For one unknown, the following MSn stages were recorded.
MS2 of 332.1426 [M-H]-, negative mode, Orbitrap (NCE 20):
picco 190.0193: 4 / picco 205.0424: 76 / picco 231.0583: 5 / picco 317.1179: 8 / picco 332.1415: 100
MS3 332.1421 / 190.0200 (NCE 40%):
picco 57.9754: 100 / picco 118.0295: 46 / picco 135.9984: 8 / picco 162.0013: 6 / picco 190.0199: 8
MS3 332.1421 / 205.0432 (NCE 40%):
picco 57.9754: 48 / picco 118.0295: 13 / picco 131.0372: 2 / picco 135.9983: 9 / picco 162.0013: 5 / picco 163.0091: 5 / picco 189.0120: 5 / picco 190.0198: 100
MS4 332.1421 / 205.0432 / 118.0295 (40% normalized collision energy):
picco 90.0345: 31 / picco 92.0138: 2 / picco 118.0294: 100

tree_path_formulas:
C17H22N3O2S-, minus C8H16NO gives C9H6N2OS-
C17H22N3O2S-, minus C7H13NO gives C10H9N2OS-
Provide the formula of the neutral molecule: C17H23N3O2S. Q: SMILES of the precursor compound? COc1ccc(-c2cnc(SCCNC(=O)C(C)(C)C)[nH]2)cc1.
